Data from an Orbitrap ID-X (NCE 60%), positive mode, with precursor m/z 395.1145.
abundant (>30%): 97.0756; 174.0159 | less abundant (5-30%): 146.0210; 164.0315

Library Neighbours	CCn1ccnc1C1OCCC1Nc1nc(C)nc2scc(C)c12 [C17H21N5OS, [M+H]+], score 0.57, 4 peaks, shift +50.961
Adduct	[M+H]+
Candidate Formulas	C16H20ClN6O2P (-0.4 ppm), C18H17F3N4OS (-0.7 ppm), C15H16ClFN8O2 (+0.9 ppm), C14H20ClF5N2O3 (-2.6 ppm); 92 CHNOPSFCl formulas within 5 ppm
Formula	C18H17F3N4OS
Fragments	174.0159 C7H3F3NO+; 146.0210 C6H3F3N+; 97.0756 C5H9N2+
Groups	amide; pyridine; thiophene; pyrazole; trifluoromethyl
Smiles	Cc1cc(C)n(C(CNC(=O)c2ccc(C(F)(F)F)nc2)c2ccsc2)n1
